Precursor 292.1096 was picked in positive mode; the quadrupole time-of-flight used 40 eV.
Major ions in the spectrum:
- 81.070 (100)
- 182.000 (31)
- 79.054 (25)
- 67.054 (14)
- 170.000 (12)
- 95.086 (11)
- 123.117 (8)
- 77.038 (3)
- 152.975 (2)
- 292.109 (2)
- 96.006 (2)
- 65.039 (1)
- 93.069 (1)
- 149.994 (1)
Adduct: [M+H-H2O]+
Neutral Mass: 309.1123
Formula: C12H18F3N3OS
Precursor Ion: C12H17F3N3S+
Fragments: 182.000 C4H3F3N3S+; 170.000 C3H3F3N3S+; 123.117 C9H15+; 95.086 C7H11+; 81.070 C6H9+; 79.054 C6H7+; 67.054 C5H7+
Groups: alcohol, trifluoromethyl
Smiles: OC1CCCCC1CCCNc1nnc(C(F)(F)F)s1
